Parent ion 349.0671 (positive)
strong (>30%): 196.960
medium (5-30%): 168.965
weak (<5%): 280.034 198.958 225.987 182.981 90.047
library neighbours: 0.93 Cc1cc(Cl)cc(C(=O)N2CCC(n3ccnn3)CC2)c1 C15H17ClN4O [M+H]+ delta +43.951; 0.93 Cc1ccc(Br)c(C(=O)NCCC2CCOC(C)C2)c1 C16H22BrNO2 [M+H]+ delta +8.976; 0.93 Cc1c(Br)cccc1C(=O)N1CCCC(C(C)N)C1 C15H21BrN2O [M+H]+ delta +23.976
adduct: [M+H]+
neutral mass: 348.0586
formula: C15H17BrN4O
fragments: 280.034 C13H15BrNO+, 196.960 C8H6BrO+, 168.965 C7H6Br+
smiles: Brc1cc(C)cc(C(=O)N2CCC(n3cncn3)CC2)c1
instrument: Bruker timsTOF Pro 2
collision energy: 40 eV
